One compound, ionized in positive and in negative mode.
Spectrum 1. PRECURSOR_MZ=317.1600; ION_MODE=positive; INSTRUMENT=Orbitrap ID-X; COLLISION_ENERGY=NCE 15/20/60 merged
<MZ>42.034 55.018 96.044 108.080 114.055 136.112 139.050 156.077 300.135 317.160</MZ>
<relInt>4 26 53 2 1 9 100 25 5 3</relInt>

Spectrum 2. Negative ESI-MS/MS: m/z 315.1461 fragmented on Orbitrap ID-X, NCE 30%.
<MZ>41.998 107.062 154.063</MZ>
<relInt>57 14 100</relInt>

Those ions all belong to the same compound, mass 316.1527 from 317.1600 as [M+H]+; 316.1534 from 315.1461 as [M-H]-.
Anyone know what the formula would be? C16H20N4O3. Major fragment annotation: from the [M+H]+ precursor, 300.135 C16H18N3O3+; 156.077 C6H10N3O2+; 139.050 C6H7N2O2+; 136.112 C9H14N+; 42.034 C2H4N+. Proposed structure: CCc1ccc(NC(=O)NCc2cn(C)c(=O)[nH]c2=O)cc1C.
